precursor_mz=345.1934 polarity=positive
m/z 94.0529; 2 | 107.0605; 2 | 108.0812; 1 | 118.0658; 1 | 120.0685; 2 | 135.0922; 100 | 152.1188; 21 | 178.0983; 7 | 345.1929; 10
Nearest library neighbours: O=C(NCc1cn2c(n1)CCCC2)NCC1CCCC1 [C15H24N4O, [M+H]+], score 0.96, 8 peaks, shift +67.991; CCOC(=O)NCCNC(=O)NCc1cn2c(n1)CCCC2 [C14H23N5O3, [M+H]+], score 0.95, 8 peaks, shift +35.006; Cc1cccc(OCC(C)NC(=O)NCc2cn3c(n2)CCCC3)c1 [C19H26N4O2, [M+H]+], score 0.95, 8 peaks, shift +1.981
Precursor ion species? [M+H]+
Which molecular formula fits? C18H24N4O3
Ring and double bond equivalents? 9
Propose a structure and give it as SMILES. c12nc(CNC(=O)NCCOc3cccc(OC)c3)cn1CCCC2
Instrument: Bruker timsTOF Pro 2
Energy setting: 20/40/60 eV combined
CCS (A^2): 177.6
